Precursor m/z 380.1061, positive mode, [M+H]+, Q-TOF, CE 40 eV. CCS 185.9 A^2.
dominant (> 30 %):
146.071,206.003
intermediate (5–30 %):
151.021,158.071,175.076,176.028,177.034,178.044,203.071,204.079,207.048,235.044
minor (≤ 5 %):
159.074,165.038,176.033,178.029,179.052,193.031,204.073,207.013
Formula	C20H17N3O3S
Smiles	CCc1cc2c(CSc3nncn3-c3ccccc3)cc(=O)oc2cc1O
